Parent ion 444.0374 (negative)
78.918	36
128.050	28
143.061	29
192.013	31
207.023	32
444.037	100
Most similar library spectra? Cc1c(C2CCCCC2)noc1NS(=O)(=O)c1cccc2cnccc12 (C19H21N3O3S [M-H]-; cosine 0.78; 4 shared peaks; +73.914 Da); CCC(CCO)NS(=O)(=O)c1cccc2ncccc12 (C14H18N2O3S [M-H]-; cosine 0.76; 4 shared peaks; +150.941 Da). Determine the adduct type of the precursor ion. [M-H]-. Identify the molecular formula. C20H20BrN3O2S. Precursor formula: C20H19BrN3O2S-. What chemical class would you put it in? Organoheterocyclic compounds > Isoquinolines and derivatives. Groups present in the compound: secondary amine; sulfonamide; benzene ring; pyridine; aryl bromide. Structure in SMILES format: c1(Br)ccc(C=CCNCCNS(=O)(=O)c2cccc3cnccc23)cc1. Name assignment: h-89. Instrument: Orbitrap ID-X. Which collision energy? stepped or merged NCE 20/45/60.
